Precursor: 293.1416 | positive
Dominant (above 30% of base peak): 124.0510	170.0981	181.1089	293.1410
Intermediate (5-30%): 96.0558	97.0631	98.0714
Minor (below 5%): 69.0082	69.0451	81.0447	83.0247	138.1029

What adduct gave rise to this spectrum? [M+H]+. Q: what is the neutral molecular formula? C14H17FN4O2. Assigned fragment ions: 181.1089 C8H13N4O+, 170.0981 C9H13FNO+, 124.0510 C5H6N3O+. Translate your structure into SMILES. CC(CNC(=O)Nc1ccn(C)n1)Oc1ccccc1F. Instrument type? Bruker timsTOF Pro 2. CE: 20/40/60 eV combined. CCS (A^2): 164.7.
